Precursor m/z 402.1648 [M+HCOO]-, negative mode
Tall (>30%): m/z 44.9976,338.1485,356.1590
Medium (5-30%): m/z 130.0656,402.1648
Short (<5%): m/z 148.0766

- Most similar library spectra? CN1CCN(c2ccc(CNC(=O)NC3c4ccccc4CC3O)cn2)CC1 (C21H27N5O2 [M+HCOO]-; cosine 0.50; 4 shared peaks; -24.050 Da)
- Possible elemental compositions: C13H28ClN3O6 (-0.2 ppm), C17H22F3N3O2 (+0.5 ppm), C15H19N9O2 (+1.2 ppm), C19H26ClF2NO (-1.4 ppm), C14H23N5O6 (+4.9 ppm); 29 CHNOPSFCl formulas within 5 ppm
- Determine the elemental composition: C17H22F3N3O2
- Annotated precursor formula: C18H23F3N3O4-
- Which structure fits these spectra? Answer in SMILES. O=C(NCC1CCN(CC(F)(F)F)C1)NC1c2ccccc2CC1O
- Instrument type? Orbitrap ID-X
- Energy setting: 15% (normalized)
